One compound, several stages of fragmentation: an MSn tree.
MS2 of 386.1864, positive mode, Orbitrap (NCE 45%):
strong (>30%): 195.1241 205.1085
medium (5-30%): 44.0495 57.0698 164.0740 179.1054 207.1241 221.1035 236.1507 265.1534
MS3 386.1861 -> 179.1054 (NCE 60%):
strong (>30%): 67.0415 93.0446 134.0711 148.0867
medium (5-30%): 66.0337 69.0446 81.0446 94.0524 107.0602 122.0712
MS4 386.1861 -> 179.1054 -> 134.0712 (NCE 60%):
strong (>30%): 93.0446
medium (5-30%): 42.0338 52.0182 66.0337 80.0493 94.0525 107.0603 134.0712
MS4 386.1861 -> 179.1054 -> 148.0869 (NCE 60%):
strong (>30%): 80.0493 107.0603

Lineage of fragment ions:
C16H28N5O4S+ -(C7H15N2O3S)-> C9H13N3O+ -(C2H5O)-> C7H8N3+
C16H28N5O4S+ -(C7H15N2O3S)-> C9H13N3O+ -(CH3O)-> C8H10N3+
Ion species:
[M+H]+
Which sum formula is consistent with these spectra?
C16H27N5O4S
Canonical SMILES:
CCCCS(=O)(=O)N(C)CC(=O)NCc1nccc(N2CCOCC2)n1
